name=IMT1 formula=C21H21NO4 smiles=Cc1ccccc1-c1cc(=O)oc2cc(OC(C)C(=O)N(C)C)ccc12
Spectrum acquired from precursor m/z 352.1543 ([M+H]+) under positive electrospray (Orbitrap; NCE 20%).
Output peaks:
Strong, over 30%: m/z 46.0652 [C2H8N+],72.0807 [C4H10N+],100.0757 [C5H10NO+],101.0835 [C5H11NO+],253.0863 [C16H13O3+],279.1024 [C18H15O3+],352.1548 [C21H22NO4+]
